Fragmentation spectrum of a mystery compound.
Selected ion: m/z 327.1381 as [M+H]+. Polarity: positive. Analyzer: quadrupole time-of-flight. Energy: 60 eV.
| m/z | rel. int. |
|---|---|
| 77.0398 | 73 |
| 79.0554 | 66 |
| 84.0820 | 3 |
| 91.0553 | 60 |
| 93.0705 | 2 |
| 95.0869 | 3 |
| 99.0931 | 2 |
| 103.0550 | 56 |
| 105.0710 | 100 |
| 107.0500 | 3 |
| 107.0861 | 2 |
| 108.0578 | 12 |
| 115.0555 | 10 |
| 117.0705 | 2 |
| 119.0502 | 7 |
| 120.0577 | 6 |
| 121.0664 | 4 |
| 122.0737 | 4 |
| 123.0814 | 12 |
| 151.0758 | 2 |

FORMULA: C15H22N2O4S
SMILES: COc1cc(C)cc(C)c1S(=O)(=O)N1CCCNC(=O)C1C
NAME: 4-(2-methoxy-4,6-dimethylbenzenesulfonyl)-3-methyl-1,4-diazepan-2-one
